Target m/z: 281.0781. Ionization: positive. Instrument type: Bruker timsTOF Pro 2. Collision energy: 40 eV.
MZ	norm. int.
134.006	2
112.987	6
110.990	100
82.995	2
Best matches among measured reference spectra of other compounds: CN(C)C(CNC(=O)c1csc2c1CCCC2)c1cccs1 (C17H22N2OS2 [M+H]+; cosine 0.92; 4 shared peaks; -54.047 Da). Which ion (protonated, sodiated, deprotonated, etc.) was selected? [M+H]+. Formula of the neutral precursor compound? C13H16N2OS2. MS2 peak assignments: 110.990 C5H3OS+. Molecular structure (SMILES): CN(C)C(CNC(=O)c1cccs1)c1cccs1.
